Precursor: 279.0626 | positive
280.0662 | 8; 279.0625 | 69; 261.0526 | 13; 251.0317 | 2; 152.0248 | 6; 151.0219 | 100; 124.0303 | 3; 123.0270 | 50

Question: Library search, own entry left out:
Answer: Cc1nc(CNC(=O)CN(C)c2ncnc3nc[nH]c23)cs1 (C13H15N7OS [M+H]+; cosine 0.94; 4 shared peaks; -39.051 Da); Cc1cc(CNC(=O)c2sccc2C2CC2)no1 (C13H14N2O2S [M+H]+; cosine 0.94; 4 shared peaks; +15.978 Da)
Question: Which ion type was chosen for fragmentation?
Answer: [M+H]+
Question: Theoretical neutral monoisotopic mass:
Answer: 278.0548
Question: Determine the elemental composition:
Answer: C13H14N2OS2
Question: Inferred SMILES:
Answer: Cc1nc(NC(=O)c2sccc2C2CC2)sc1C
Question: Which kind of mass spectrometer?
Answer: Bruker timsTOF Pro 2
Question: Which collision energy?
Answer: 20 eV
Question: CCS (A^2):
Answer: 161.1
